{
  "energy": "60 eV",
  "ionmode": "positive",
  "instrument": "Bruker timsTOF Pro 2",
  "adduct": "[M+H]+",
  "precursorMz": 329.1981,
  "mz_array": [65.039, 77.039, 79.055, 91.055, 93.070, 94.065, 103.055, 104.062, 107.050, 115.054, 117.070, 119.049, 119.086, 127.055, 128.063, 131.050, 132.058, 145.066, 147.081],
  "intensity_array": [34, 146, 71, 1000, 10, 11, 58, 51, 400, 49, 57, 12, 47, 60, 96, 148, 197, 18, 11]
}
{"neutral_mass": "328.1899", "precursor_ion": "C18H25N4O2+", "fragments": "132.058 C7H6N3+, 131.050 C9H7O+, 107.050 C7H7O+, 91.055 C7H7+, 77.039 C6H5+", "diagnostic_ions": "91.055 = benzyl/tropylium; 77.039 = phenyl", "formula": "C18H24N4O2", "rdbe": "9", "smiles": "COC1CN(Cc2ccccc2OC2CC2)CC1c1cn(C)nn1"}
